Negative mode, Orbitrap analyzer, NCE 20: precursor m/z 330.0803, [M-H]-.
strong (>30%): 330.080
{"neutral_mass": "331.0878", "formula": "C17H17NO4S", "smiles": "CC(=O)Nc1ccc(C(=O)CS(=O)(=O)c2ccc(C)cc2)cc1"}
